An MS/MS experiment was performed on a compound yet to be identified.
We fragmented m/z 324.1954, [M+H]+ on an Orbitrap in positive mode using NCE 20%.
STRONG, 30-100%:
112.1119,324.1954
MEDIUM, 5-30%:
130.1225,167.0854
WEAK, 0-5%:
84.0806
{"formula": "C21H25NO2", "smiles": "CCN1CCCC(OC(=O)C(c2ccccc2)c2ccccc2)C1", "name": "piperidolate"}
